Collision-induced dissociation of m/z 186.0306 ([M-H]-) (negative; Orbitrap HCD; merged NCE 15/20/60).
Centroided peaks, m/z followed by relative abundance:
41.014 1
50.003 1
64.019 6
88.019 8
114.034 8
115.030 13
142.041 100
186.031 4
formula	C9H5N3O2
smiles	O=C(O)c1cnn2ccc(C#N)cc12
